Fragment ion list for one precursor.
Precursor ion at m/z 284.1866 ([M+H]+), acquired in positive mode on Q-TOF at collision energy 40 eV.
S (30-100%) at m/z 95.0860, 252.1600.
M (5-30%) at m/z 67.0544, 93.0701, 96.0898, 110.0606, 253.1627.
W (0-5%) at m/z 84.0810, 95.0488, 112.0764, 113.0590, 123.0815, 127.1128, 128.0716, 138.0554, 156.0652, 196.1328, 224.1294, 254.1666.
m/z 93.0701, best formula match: C7H9+
State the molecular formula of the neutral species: C15H25NO4
Unsaturation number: 4
Identify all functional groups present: carboxylic acid; amide; methoxy; piperidine
Assigned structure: COCCC1(C(=O)N2CCC(C(=O)O)CC2)CCCC1
Which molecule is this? 1-[1-(2-methoxyethyl)cyclopentanecarbonyl]piperidine-4-carboxylic acid
